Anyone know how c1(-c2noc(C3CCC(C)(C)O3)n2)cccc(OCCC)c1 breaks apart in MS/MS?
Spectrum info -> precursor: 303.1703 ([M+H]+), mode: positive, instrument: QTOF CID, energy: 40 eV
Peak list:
mass=81.070;height=100 | mass=79.054;height=26 | mass=177.103;height=24 | mass=135.056;height=16 | mass=99.081;height=10 | mass=84.081;height=7 | mass=109.065;height=6 | mass=93.033;height=6 | mass=136.040;height=6 | mass=135.081;height=6 | mass=77.038;height=4 | mass=83.085;height=3 | mass=91.054;height=3 | mass=110.060;height=3 | mass=126.091;height=3 | mass=108.081;height=3
CCS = 178.9
